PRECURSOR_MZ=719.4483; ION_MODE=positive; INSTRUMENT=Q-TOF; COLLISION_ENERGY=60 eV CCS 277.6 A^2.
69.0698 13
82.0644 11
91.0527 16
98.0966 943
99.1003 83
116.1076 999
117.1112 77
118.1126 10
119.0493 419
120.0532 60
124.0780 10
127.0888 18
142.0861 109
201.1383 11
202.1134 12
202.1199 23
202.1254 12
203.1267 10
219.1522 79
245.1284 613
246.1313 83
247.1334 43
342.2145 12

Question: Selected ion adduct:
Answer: [2M+H]+
Question: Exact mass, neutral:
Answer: 359.2209
Question: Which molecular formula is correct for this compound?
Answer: C20H29N3O3
Question: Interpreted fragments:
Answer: 245.1284 C14H17N2O2+; 116.1076 C6H14NO+; 98.0966 C6H12N+
Question: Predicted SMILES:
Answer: Cc1ccc(C(=O)N2CCC(NC(=O)N3CCCC(C)(O)C3)CC2)cc1
